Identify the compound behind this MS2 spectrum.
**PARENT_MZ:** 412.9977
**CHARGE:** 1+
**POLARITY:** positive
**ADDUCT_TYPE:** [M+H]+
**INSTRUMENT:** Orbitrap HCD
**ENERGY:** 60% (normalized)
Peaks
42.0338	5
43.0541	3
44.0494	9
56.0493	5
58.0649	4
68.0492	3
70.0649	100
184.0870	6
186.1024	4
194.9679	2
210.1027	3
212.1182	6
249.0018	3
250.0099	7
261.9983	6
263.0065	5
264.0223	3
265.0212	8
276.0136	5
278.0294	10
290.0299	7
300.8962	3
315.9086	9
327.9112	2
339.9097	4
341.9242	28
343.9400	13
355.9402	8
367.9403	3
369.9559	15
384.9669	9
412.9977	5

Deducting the [M+H]+ adduct from the precursor gives 412.9977 - 1.0073 = 411.9904 Da.
The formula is C15H18Br2N4 (+1.5 ppm, RDBE 8).
Product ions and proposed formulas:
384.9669 C13H15Br2N4+, loss of ethylene (C2H4)
369.9559 C13H14Br2N3+, loss of C2H5N
343.9400 C11H12Br2N3+, loss of C4H7N
341.9242 C11H10Br2N3+, loss of C4H9N
315.9086 C9H8Br2N3+, loss of C6H11N
278.0294 C12H13BrN3+, loss of C3H6BrN
265.0212 C11H12BrN3+, loss of C4H7BrN
70.0649 C4H8N+, loss of C11H11Br2N3
44.0494 C2H6N+, loss of C13H13Br2N3
Substructures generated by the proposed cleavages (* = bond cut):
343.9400 *N(*)c1nc2c(C)c(Br)c(Br)c3c2n1CCC3
341.9242 *N(*)c1nc2c(C)c(Br)c(Br)c3c2n1CCC3
70.0649 *CCNCC*
This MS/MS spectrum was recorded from Brc1c(Br)c2c3c(nc(N4CCNCC4)n3CCC2)c1C, which has the formula C15H18Br2N4.
